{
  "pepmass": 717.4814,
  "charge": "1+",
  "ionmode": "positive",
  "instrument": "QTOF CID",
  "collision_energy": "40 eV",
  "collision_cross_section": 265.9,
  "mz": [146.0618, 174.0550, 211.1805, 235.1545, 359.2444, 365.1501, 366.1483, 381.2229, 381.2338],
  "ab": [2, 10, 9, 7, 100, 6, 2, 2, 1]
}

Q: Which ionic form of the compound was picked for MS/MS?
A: [2M+H]+
Q: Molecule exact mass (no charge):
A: 358.2369
Q: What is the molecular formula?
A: C20H30N4O2
Q: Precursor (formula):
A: C40H61N8O4+
Q: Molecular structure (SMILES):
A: C(=O)(C1CCc2cn[nH]c2C1)N1CCN(C(=O)CCC2CCCC2)CC1
